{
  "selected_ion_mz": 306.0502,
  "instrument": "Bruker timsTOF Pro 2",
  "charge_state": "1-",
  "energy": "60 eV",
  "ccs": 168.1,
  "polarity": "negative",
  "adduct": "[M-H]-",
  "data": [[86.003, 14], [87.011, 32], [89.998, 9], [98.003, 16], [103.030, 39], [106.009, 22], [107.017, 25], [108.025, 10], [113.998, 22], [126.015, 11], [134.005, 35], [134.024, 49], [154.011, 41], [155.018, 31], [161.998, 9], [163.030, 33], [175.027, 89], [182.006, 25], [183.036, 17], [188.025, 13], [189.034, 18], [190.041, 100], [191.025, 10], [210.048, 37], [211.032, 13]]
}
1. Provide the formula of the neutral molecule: C14H8F3N3O2
2. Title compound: 5-cyano-N-[4-hydroxy-3-(trifluoromethyl)phenyl]pyridine-2-carboxamide
3. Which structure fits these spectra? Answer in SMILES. N#Cc1ccc(C(=O)Nc2ccc(O)c(C(F)(F)F)c2)nc1
